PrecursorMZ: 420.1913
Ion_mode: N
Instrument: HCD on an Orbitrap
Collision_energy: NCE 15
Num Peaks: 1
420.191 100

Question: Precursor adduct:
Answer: [M+Cl]-
Question: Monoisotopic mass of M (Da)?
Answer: 385.2226
Question: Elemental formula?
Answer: C19H27N7O2
